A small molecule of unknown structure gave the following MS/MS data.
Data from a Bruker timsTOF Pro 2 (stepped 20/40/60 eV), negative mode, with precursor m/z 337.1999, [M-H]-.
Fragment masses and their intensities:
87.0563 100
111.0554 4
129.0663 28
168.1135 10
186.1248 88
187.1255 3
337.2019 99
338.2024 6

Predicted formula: C15H26N6O3. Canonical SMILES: CC(C)n1ccc(NC(=O)N2CCOC(CN(C)CC(N)=O)C2)n1.
